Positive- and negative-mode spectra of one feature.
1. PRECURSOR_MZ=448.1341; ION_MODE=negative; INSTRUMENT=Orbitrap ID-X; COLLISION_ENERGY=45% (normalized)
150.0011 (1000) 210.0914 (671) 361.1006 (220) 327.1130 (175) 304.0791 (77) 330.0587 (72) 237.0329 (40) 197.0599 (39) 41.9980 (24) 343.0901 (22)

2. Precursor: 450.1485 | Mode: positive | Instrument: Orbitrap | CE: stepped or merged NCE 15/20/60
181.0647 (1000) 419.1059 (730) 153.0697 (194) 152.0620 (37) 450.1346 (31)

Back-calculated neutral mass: 449.1414 from 448.1341 as [M-H]-; 449.1412 from 450.1485 as [M+H]+.
Proposed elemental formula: C24H23N3O4S. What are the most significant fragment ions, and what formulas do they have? from the [M+H]+ precursor, 419.1059 C23H19N2O4S+, 181.0647 C13H9O+, 153.0697 C12H9+, 152.0620 C12H8+. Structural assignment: c1(NC(=O)c2ccc(-c3ccccc3)cc2)sc2c(c1C(=O)NC)CCN(C(=O)OC)C2.
